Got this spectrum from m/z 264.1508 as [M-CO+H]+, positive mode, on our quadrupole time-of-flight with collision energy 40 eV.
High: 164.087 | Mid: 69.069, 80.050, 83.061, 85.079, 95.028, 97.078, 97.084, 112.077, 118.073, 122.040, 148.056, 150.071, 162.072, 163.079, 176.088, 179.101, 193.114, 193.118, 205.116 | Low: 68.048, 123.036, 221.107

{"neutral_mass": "291.1383", "formula": "C15H18FN3O2", "groups": "lactam; tertiary amine; benzene ring; piperazine; aryl fluoride", "smiles": "O=C1CN(C2CCCN(c3ccccc3F)C2=O)CCN1"}
